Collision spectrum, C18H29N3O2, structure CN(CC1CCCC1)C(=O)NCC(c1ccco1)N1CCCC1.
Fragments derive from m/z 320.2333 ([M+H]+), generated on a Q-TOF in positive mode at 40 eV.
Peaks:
strong (>30%): 83.086
medium (5-30%): 140.107 136.040
weak (<5%): 110.060 114.128 108.045
